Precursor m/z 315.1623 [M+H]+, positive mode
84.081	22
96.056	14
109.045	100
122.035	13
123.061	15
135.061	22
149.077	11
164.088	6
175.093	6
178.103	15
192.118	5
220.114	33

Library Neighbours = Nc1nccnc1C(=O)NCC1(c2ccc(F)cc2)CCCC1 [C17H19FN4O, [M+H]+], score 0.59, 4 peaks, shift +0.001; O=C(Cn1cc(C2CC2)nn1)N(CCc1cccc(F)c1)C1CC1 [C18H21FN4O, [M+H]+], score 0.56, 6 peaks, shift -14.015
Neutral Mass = 314.1543
Formula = C17H19FN4O
Diagnostic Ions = 109.045 = fluorobenzyl
Smiles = CC1(Cc2ccc(F)cc2)CCCN1C(=O)Nc1ccnnc1
Instrument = Bruker timsTOF Pro 2
Collision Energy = 40 eV
Ccs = 169.7
